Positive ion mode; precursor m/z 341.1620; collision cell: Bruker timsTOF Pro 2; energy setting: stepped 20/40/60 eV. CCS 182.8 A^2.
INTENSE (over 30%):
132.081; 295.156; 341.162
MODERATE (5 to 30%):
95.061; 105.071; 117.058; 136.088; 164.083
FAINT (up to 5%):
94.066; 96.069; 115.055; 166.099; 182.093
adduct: [M+H]+
neutral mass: 340.1535
fragments: 295.156 C17H19N4O+, 136.088 C7H10N3+, 132.081 C9H10N+
formula: C18H20N4O3
smiles: Cn1nc(C2CC2)nc1CC(=O)N1CCc2ccccc2C1C(=O)O
